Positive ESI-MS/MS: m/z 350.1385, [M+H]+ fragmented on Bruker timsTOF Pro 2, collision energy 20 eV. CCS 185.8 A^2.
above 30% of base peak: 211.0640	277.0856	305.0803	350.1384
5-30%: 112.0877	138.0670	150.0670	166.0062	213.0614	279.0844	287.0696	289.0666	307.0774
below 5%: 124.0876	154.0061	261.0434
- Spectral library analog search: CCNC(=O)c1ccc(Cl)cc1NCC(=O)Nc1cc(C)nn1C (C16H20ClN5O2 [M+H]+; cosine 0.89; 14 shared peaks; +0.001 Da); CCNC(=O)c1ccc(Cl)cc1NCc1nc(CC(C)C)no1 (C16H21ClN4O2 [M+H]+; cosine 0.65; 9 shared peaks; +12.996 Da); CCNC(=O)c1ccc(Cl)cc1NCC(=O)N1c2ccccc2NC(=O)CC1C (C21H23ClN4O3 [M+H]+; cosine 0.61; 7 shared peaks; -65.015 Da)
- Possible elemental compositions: C16H20ClN5O2 (+1.9 ppm), C15H25Cl2N3O2 (-3.3 ppm), C17H23N3OS2 (+8.5 ppm), C14H19ClF3N5 (+8.9 ppm); 71 CHNOPSFCl formulas within 10 ppm
- Best-fit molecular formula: C16H20ClN5O2
- What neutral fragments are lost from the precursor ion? C2H7N (dimethylamine or ethylamine) to 305.0803
- SMILES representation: CCNC(=O)c1cc(Cl)ccc1NCC(=O)Nc1cc(C)nn1C
- What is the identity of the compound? 5-chloro-2-({[(1,3-dimethyl-1H-pyrazol-5-yl)carbamoyl]methyl}amino)-N-ethylbenzamide
